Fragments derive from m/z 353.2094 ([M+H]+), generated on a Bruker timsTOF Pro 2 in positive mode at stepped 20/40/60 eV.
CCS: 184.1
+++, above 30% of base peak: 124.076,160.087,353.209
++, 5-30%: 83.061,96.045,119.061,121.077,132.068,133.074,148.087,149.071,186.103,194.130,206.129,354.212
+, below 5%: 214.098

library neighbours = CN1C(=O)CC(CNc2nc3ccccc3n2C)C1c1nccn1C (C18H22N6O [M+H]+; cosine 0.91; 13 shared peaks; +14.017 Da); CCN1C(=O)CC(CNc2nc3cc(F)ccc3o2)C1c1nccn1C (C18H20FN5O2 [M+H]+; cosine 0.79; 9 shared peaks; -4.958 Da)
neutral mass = 352.2012
formula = C19H24N6O
smiles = CCN1C(=O)CC(CNc2nc3ccccc3n2C)C1c1nccn1C
